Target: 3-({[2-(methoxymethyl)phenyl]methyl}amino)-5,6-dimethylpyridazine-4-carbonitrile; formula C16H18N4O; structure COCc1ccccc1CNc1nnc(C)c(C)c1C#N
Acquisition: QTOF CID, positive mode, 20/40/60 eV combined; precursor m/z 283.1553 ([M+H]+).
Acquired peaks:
STRONG (>30%): [103.0550, 105.0706, 251.1297]
MEDIUM (5-30%): [77.0390, 79.0546, 132.0565, 283.1557]
WEAK (<5%): [235.0989]
Ion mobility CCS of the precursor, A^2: 165.3
